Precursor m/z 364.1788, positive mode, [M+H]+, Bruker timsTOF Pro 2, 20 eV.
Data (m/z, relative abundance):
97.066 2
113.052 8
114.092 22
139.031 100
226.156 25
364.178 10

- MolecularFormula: C17H22FN5O3
- Can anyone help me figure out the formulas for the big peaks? 139.031 C6H4FN2O+; 114.092 C6H12NO+; 113.052 C5H6FN2+
- Which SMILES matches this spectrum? CC(C)c1noc(C(NC(=O)Nc2ccncc2F)C2CCOCC2)n1
